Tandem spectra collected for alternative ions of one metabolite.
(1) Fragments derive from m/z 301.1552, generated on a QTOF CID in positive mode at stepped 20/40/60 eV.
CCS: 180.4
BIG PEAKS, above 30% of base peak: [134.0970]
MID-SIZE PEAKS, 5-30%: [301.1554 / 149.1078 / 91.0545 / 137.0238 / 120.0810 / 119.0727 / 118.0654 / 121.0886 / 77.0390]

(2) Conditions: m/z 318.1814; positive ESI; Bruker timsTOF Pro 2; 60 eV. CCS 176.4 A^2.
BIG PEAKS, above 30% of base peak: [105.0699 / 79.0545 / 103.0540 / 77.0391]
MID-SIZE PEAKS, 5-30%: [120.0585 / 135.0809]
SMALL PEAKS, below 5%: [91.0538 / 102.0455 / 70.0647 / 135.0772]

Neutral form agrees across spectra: 300.1479 from 301.1552 as [M+H]+, 300.1476 from 318.1814 as [M+NH4]+.
{"formula": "C17H20N2O3", "fragments": "from the [M+H]+ precursor, 149.1078 C9H13N2+, 137.0238 C7H5O3+, 134.0970 C9H12N+, 120.0810 C8H10N+, 91.0545 C7H7+", "smiles": "CN(Cc1cccc(N(C)C)c1)C(=O)c1cc(O)cc(O)c1"}
